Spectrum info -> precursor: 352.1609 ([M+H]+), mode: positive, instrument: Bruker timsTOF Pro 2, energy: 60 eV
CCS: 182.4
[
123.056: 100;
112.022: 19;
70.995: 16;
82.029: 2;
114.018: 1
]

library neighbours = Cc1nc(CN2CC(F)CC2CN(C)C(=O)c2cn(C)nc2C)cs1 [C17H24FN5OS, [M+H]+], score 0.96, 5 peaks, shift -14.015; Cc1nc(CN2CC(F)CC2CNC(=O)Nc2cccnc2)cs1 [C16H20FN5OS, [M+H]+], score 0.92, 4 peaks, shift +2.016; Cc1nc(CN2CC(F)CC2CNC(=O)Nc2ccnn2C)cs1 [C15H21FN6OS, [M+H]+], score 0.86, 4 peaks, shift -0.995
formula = C16H22FN5OS
fragments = 123.056 C6H7N2O+, 112.022 C5H6NS+
groups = amide; tertiary amine; pyrrolidine; pyrazole; thiazole
smiles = Cc1nc(CN2CC(F)CC2CNC(=O)c2cn(C)nc2C)cs1
